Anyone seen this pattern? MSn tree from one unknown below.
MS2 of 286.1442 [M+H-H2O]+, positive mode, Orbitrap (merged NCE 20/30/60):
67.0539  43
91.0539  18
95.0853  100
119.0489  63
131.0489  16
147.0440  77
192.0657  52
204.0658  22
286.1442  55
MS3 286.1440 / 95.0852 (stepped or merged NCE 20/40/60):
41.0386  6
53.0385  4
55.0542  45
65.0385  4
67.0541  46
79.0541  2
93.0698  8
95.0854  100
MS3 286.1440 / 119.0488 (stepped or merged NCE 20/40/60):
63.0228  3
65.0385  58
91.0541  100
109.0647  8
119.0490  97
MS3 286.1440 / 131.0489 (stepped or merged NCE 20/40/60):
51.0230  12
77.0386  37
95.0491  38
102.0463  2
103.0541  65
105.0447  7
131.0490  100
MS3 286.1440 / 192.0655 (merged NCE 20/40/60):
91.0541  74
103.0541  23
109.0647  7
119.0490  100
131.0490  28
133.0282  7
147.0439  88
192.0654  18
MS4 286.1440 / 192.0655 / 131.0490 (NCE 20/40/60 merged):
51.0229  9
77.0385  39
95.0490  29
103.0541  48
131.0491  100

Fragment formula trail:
C17H20NO3+, minus C10H9NO3 gives C7H11+
C17H20NO3+, minus C9H13NO2 gives C8H7O+
C17H20NO3+, minus C8H13NO2 gives C9H7O+
C17H20NO3+, minus C7H10 gives C10H10NO3+, minus CH3NO2 gives C9H7O+
{"formula": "C17H21NO4", "smiles": "O=C1OC(C(=O)NCC2(O)CCCCC2)Cc2ccccc21"}
